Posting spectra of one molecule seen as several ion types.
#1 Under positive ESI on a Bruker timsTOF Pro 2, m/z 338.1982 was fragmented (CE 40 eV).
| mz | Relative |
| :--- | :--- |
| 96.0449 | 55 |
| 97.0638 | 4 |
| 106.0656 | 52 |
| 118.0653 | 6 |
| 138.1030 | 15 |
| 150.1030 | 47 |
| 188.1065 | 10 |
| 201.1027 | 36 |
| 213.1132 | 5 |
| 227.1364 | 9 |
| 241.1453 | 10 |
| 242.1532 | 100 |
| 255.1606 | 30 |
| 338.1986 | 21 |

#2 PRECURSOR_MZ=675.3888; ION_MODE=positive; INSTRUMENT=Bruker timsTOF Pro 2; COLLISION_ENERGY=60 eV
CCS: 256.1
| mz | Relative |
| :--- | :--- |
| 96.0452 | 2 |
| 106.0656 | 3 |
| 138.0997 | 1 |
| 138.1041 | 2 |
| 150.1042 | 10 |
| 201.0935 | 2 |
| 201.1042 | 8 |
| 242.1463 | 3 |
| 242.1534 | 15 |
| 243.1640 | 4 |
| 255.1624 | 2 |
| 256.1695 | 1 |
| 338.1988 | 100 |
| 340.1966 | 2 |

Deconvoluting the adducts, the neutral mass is 337.1909 from 338.1982 as [M+H]+, 337.1908 from 675.3888 as [2M+H]+.
- Which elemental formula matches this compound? C19H23N5O
- Formula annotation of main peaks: from the [M+H]+ precursor, 255.1606 C15H19N4+; 201.1027 C12H13N2O+; 150.1030 C8H12N3+; 106.0656 C7H8N+; 96.0449 C5H6NO+
- What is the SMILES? Cc1cc(CNc2ccc(Cc3nnc4n3CCCCC4)cc2)on1
